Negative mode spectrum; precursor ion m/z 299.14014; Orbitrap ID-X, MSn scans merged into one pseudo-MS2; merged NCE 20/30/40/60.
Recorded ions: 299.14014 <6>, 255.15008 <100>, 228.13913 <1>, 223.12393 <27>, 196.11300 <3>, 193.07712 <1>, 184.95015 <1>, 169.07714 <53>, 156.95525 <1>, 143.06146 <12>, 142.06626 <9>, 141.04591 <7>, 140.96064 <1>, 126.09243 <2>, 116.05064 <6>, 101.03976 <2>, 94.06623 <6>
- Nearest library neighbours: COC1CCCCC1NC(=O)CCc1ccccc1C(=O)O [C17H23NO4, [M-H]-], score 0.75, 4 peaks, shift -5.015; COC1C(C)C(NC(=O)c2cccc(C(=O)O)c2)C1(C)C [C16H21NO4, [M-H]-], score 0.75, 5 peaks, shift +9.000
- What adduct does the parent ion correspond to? [M-H]-
- What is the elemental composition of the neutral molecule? C17H20N2O3
- Predicted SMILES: COC1CCC(C(=O)O)(n2cc(-c3ccccc3)cn2)CC1
